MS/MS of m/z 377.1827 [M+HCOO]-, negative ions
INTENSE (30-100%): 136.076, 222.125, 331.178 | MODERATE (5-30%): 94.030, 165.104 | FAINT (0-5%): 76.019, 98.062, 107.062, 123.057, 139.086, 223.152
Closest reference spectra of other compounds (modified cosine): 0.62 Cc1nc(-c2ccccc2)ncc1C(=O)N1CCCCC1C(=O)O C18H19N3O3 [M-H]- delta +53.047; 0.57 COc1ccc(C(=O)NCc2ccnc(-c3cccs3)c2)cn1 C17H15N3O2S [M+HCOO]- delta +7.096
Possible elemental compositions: C15H26F2N4S (-0.4 ppm), C17H24N4O3 (-1.0 ppm), C16H28O7 (+3.0 ppm), C14H25FN4O4 (-4.5 ppm); 26 CHNOPSFCl formulas within 10 ppm
Composition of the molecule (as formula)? C17H24N4O3
Exercise: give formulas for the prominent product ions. 331.178 C17H23N4O3-, 222.125 C11H16N3O2-, 165.104 C9H13N2O-, 136.076 C8H10NO-, 94.030 C5H4NO-, 76.019 C5H2N-
Give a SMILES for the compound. CCCOc1ccc(CNC(=O)N(C)Cc2c(C)noc2C)cn1
Structure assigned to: 3-[(3,5-dimethyl-1,2-oxazol-4-yl)methyl]-3-methyl-1-[(6-propoxypyridin-3-yl)methyl]urea
Instrument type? Bruker timsTOF Pro 2
Collision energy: stepped 20/40/60 eV
Collision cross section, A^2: 270.5
